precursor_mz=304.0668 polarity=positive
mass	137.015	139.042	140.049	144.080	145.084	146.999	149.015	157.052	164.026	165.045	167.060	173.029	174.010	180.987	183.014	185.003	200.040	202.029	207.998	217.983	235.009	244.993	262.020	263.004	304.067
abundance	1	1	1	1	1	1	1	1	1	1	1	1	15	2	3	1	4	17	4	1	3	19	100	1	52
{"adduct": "[M+H]+", "candidate_formulas": "C8H13F3N3O4P (-0.2 ppm), C15H14ClN3S (-0.6 ppm), C13H16ClFNO2P (+1.3 ppm), C10H11F2N5O2S (-2.1 ppm), C8H5F4N9 (-2.9 ppm); 23 CHNOPSFCl formulas within 5 ppm", "formula": "C15H14ClN3S", "groups": "benzene ring; thiophene; pyrimidine; aryl chloride", "smiles": "c1(-c2ccc(Cl)cc2)cc2ncnc(NC(C)C)c2s1", "instrument": "Orbitrap ID-X, MSn scans merged into one pseudo-MS2", "collision_energy": "merged NCE 20/40/45/60"}
